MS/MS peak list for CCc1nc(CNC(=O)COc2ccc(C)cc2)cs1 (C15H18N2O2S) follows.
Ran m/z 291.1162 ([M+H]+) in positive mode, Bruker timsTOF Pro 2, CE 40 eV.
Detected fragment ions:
126.0376 = 100%; 70.9958 = 20%; 91.0550 = 7%; 141.0490 = 7%; 153.0242 = 4%; 121.0656 = 3%; 93.0702 = 2%
